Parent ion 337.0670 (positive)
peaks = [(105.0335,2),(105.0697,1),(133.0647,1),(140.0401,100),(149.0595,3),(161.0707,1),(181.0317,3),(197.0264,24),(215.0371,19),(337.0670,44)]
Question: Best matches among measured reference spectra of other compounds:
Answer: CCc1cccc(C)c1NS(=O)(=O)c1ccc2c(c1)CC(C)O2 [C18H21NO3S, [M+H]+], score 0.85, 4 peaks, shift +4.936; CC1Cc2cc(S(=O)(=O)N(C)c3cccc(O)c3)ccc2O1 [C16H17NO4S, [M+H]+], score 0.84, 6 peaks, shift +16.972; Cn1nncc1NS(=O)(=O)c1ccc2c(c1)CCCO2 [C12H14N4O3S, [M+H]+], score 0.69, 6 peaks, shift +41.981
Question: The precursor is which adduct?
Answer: [M+H]+
Question: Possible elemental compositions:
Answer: C15H16N2O3S2 (-1.5 ppm), C10H16F3O7P (+3.4 ppm), C15H10F6O2 (+3.6 ppm), C8H13F4N4O4P (-4.0 ppm); 57 CHNOPSFCl formulas within 5 ppm
Question: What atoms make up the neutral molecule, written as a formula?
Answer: C15H16N2O3S2
Question: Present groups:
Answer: sulfonamide; thioether; benzene ring; pyridine
Question: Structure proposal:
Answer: CSc1ccc(NS(=O)(=O)c2cccc3c2OCCC3)nc1
Question: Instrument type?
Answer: Orbitrap ID-X
Question: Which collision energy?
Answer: 20% (normalized)
